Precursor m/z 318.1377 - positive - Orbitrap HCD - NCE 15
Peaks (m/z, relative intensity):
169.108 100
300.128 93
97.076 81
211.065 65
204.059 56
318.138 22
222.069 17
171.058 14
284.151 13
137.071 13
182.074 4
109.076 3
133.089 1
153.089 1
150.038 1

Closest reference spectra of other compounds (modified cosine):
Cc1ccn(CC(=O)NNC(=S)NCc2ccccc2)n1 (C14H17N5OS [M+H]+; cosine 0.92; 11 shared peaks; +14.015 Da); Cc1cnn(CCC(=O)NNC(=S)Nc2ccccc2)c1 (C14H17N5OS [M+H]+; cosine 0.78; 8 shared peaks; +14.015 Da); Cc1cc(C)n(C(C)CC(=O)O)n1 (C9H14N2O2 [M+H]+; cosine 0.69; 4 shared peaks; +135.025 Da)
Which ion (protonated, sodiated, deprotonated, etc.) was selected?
[M+H]+
What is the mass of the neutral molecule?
317.1310
Which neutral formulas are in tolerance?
C13H21FN3O3P (-0.1 ppm), C15H19N5OS (-1.9 ppm), C9H18F3N5O4 (-2.1 ppm); 19 CHNOPSFCl formulas within 5 ppm
So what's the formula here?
C15H19N5OS
What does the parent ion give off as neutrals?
H2O (water) to 300.128
Structure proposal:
Cc1cccc(NC(=S)NNC(=O)Cn2nc(C)cc2C)c1
